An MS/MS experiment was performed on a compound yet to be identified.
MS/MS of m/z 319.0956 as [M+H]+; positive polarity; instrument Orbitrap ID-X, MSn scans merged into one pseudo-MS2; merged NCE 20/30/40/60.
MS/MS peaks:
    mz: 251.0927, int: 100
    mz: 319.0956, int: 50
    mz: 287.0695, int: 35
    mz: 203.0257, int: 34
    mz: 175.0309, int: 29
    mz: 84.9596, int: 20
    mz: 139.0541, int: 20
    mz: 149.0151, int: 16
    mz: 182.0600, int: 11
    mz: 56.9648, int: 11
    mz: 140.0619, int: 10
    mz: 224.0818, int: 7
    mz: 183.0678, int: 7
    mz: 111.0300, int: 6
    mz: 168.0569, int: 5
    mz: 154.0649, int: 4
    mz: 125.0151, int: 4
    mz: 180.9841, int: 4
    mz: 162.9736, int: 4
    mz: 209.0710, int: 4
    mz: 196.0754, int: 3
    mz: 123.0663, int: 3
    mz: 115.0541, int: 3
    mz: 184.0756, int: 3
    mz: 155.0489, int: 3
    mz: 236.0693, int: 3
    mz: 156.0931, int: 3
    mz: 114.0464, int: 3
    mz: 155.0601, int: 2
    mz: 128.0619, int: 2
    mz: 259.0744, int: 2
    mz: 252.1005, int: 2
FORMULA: C15H15ClN4O2
SMILES: CCC1=C(C(=O)OC)C(c2ccccc2Cl)N2NC=NC2=N1
